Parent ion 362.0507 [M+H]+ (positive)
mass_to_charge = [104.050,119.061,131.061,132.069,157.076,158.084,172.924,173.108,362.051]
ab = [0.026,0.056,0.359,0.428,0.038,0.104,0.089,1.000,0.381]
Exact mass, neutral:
361.0426
What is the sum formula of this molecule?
C16H16BrN3O2
Parent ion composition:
C16H17BrN3O2+
Annotate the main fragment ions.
173.108 C11H13N2+; 172.924 C5H2BrO2+; 158.084 C10H10N2+; 132.069 C8H8N2+; 131.061 C8H7N2+
Compound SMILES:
c1ccc2[nH]c(C(CCC)NC(=O)c3ccc(Br)o3)nc2c1
MS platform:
Bruker timsTOF Pro 2
Which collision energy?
20/40/60 eV combined
CCS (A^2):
181.2
